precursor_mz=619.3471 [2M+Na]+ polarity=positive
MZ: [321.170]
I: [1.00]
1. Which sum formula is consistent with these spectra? C17H22N4O
2. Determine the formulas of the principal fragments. 321.170 C17H22N4NaO+
3. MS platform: Bruker timsTOF Pro 2
4. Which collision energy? 40 eV
5. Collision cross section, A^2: 238.8
